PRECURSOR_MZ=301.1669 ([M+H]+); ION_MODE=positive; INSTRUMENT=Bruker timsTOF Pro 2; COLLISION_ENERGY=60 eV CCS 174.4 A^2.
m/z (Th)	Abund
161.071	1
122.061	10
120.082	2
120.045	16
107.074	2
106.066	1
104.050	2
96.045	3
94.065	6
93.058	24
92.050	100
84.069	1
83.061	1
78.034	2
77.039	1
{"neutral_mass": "300.1586", "formula": "C16H20N4O2", "groups": "amide, tertiary amine, pyridine, piperazine", "smiles": "Cc1cc(CN2CCN(C(=O)c3cccnc3C)CC2)on1"}
